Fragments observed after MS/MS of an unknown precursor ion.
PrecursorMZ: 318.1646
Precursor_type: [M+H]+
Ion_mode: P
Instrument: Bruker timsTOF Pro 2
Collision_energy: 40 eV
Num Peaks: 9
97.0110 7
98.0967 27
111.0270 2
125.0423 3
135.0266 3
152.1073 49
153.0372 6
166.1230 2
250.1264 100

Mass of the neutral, [M+H]+ basis: 318.1646 - 1.0073 = 317.1573 Da
Neutral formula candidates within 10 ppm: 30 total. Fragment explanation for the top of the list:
C14H24FN3O2S 0.0 ppm, 100%
C15H28NO2PS -1.6 ppm, 100%
C17H23N3OS +3.6 ppm, 100%
C14H21F2N3O3 +7.0 ppm, 90%
Parsimony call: C17H23N3OS (+3.6 ppm, RDBE 8) beats C14H24FN3O2S, which covers the fragments equally but needs more heteroatom kinds.
Can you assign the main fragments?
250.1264 C14H20NOS+, loss of C3H4N2
153.0372 C8H9OS+, loss of C9H15N3
152.1073 C9H14NO+, loss of C8H10N2S
98.0967 C6H12N+, loss of C11H12N2OS
97.0110 C5H5S+, loss of C12H19N3O
Candidate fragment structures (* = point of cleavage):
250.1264 *CC1CCCCN1C(=O)CCCc1cccs1
153.0372 *C(=O)CCCc1cccs1
98.0967 *CC1CCCCN1*
97.0110 *Cc1cccs1
Conclusion: 1-{2-[(1H-pyrazol-1-yl)methyl]piperidin-1-yl}-4-(thiophen-2-yl)butan-1-one, C17H23N3OS, O=C(CCCc1cccs1)N1CCCCC1Cn1cccn1.
